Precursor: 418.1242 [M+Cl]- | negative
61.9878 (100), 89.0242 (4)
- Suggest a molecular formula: C22H25NO3S
- Any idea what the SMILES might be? Cc1cccc(C2(NC(=O)C3CCS(=O)(=O)c4ccccc43)CCCC2)c1
- Instrument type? Orbitrap ID-X
- Collision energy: NCE 60
